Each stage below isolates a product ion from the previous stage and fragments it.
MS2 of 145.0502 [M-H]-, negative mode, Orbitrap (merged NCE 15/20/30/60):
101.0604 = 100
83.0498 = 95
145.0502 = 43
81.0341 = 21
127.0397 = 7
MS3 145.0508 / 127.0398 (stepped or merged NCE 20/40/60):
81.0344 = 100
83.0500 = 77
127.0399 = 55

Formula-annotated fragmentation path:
C6H9O4-, minus H2O gives C6H7O3-
Question: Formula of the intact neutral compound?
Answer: C6H10O4
Question: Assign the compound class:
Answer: Lipids and lipid-like molecules > Fatty Acyls > Fatty acids and conjugates
Question: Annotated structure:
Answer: O=C(O)CCCCC(=O)O
Question: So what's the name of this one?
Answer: adipic acid
Question: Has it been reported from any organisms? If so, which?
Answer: Homo sapiens, Arabidopsis thaliana
